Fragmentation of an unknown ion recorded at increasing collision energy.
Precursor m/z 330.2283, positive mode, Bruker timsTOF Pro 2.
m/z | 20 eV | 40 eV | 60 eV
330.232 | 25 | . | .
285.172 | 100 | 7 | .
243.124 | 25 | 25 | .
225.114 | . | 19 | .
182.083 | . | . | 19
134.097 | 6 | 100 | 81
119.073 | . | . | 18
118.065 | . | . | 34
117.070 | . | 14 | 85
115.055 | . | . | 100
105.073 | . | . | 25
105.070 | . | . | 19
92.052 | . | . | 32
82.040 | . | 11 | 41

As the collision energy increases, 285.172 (C16H21N4O+) gives way to 115.055 (C9H7+) as the dominant ion.
- Name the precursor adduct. [M+H]+
- Assign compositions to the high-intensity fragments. 285.172 C16H21N4O+, 243.124 C13H15N4O+, 225.114 C13H13N4+, 134.097 C9H12N+, 117.070 C9H9+, 115.055 C9H7+, 105.070 C8H9+, 82.040 C3H4N3+
- Molecular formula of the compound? C18H27N5O
- Give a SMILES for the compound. n1(C(C)C)cnnc1CC(=O)NCC(c1ccc(C)cc1)N(C)C
